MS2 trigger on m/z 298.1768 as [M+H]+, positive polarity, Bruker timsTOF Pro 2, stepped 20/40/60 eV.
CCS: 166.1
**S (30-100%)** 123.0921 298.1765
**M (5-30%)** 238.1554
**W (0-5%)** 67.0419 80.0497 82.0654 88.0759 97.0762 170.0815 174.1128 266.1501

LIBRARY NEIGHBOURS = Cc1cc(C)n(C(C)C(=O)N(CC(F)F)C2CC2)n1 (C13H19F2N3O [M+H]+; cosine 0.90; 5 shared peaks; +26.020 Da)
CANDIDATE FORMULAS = C14H23N3O4 (+2.2 ppm), C12H25F2N3OS (+3.0 ppm), C12H28FN3S2 (-4.5 ppm), C12H20FN7O (-6.1 ppm); 19 CHNOPSFCl formulas within 10 ppm
FORMULA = C14H23N3O4
SMILES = n1c(C)cc(C)n1C(C)C(=O)N(CCOC)CC(=O)OC
